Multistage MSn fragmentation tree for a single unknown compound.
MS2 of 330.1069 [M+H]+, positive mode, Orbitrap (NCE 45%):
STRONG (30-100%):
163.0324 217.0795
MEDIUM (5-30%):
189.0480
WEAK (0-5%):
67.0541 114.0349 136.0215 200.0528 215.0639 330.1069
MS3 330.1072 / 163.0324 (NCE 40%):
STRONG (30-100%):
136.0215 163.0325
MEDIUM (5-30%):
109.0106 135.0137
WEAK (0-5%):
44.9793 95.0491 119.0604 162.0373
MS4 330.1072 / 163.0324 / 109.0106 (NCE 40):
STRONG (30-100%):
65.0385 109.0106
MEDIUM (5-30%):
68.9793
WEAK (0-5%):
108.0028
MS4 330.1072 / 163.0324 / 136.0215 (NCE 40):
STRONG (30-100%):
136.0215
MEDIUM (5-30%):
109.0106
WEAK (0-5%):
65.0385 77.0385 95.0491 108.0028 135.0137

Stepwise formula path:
C17H17FN3OS+, minus C9H10FNO gives C8H7N2S+, minus C2H2N2 gives C6H5S+
C17H17FN3OS+, minus C9H10FNO gives C8H7N2S+, minus CHN gives C7H6NS+
formula	C17H16FN3OS
smiles	Fc1ccc(OCC2CCN(c3nc4ccccc4s3)C2)nc1
name	2-(3-{[(5-fluoropyridin-2-yl)oxy]methyl}pyrrolidin-1-yl)-1,3-benzothiazole
